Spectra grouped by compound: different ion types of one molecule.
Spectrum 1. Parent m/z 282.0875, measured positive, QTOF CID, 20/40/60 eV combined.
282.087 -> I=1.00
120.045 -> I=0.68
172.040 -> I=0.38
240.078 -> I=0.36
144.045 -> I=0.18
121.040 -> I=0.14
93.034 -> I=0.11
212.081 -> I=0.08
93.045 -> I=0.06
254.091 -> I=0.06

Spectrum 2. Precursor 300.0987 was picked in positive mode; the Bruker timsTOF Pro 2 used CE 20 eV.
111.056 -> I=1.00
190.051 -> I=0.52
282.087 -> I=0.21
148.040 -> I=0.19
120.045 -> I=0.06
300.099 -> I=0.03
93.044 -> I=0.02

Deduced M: 299.0908 from 282.0875 as [M+H-H2O]+; 299.0914 from 300.0987 as [M+H]+.
FORMULA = C15H13N3O4
FRAGMENTS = from the [M+H]+ precursor, 282.087 C15H12N3O3+; 190.051 C10H8NO3+; 148.040 C8H6NO2+; 120.045 C7H6NO+; 111.056 C5H7N2O+
SMILES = O=C(CC1Oc2ccccc2NC1=O)Nc1cccnc1O
